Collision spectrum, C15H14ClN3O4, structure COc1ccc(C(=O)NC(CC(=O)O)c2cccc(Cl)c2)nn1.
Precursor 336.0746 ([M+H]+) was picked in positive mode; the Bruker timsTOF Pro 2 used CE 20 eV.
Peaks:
peaks <- data.frame(moz = c(137.0353, 141.0109, 154.0618, 165.0111, 183.0211, 276.0542, 336.0756),
  relInt = c(22, 28, 100, 8, 3, 34, 6),
  annotation = c("C6H5N2O2+", NA, "C6H8N3O2+", "C9H6ClO+", "C9H8ClO2+", "C13H11ClN3O2+", "C15H15ClN3O4+"))
